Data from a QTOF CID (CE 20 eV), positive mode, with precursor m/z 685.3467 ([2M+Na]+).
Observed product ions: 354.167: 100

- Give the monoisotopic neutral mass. 331.1784
- What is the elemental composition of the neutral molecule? C19H25NO4
